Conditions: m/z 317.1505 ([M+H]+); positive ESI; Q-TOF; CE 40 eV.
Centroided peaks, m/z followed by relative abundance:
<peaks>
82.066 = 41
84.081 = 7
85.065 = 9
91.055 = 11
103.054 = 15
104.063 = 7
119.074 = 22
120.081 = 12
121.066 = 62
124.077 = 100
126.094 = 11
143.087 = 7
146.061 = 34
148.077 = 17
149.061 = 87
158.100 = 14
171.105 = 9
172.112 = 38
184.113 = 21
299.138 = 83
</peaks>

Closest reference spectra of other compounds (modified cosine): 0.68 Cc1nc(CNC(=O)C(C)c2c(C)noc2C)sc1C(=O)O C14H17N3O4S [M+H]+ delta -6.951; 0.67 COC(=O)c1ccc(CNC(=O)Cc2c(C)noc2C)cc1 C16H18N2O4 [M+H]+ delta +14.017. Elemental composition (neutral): C17H20N2O4. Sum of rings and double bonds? 9. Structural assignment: Cc1cc(CNC(=O)C(C)c2c(C)noc2C)ccc1C(=O)O.
